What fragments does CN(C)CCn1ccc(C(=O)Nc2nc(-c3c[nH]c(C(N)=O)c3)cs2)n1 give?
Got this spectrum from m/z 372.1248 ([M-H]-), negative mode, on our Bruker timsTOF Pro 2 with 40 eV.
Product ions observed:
HIGH (30-100%) | 206.1036
MID (5-30%) | 355.1027 162.0110 122.0084 329.1176 [C15H17N6OS-]
LOW (0-5%) | 147.0305
